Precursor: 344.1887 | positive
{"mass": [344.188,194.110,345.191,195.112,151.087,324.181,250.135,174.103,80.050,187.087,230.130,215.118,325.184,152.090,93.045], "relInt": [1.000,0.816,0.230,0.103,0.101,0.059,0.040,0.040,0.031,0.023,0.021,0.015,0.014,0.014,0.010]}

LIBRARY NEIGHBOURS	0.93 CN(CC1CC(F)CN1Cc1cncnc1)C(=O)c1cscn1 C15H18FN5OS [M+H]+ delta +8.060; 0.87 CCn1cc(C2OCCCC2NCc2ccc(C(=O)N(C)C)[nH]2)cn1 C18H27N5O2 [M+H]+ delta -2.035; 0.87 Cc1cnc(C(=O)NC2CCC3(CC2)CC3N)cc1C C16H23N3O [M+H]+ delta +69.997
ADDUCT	[M+H]+
FORMULA	C18H22FN5O
RDBE	10
SMILES	Cc1cccnc1C(=O)N(C)CC1CC(F)CN1Cc1cncnc1
INSTRUMENT	Bruker timsTOF Pro 2
COLLISION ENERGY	20 eV
CCS	175.8
